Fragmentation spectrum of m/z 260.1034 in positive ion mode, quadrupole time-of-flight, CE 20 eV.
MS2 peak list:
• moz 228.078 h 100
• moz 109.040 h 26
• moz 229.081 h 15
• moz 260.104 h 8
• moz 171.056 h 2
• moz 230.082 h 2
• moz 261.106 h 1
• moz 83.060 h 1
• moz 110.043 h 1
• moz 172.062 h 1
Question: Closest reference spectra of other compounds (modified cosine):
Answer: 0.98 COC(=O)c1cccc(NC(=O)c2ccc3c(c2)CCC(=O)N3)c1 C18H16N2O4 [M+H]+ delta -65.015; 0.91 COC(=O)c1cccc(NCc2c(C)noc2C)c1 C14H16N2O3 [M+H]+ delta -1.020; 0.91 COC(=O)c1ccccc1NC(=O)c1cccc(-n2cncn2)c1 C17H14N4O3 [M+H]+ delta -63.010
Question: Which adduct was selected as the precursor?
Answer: [M+H]+
Question: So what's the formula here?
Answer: C13H13N3O3
Question: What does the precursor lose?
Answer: CH4O (methanol) to 228.078
Question: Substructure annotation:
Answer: ester; amide; methoxy; benzene ring; pyrazole
Question: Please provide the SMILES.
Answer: COC(=O)c1cccc(NC(=O)c2cnn(C)c2)c1
